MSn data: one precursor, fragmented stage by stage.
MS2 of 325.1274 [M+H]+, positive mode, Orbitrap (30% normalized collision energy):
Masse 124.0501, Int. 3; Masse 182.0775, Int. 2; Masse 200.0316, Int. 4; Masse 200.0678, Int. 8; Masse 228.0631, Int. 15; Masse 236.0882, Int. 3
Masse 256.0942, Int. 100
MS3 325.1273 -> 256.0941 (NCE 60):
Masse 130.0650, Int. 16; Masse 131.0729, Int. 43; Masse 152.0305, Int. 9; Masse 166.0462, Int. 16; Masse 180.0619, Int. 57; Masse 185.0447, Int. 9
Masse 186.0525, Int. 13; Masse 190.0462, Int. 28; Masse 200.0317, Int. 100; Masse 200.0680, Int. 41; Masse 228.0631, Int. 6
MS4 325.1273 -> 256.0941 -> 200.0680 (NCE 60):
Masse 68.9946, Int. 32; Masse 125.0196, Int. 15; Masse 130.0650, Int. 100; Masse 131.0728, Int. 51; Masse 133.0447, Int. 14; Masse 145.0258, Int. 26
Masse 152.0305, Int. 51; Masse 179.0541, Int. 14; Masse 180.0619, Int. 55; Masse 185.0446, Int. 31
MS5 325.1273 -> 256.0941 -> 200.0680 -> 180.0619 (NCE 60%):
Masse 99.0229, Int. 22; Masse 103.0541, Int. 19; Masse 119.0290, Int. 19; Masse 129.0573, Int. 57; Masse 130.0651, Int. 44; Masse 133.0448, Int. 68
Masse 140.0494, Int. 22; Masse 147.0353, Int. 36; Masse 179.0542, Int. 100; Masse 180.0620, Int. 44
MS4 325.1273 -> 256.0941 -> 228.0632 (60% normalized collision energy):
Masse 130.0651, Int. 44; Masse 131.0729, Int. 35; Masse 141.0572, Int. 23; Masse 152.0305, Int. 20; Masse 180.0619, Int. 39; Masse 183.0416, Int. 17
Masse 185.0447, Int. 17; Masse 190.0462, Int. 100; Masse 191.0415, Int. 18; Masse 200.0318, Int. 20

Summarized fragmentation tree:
C15H16F3N4O+ -(C2H3N3)-> C13H13F3NO+ -(C3H4O)-> C10H9F3N+ -(FH)-> C10H8F2N+
C15H16F3N4O+ -(C2H3N3)-> C13H13F3NO+ -(C2H4)-> C11H9F3NO+
What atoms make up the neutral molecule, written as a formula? C15H15F3N4O
Tentative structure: O=C(CCn1ccnn1)N1CCCc2cc(C(F)(F)F)ccc21
